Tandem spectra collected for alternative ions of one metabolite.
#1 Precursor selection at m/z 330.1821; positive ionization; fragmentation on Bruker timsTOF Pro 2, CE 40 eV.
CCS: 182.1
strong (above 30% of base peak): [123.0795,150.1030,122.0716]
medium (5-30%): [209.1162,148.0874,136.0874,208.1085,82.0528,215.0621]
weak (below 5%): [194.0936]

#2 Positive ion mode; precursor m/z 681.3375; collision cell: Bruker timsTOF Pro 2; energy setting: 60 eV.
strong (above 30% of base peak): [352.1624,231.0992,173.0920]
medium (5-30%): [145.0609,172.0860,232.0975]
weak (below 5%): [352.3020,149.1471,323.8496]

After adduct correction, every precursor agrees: 329.1748 from 330.1821 as [M+H]+; 329.1741 from 681.3375 as [2M+Na]+.
{"formula": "C18H23N3O3", "fragments": "from the [2M+Na]+ precursor, 352.1624 C18H23N3NaO3+; 172.0860 C10H10N3+", "smiles": "COC(=O)C1CCc2nnc(COc3cc(C)ccc3C)n2CC1"}
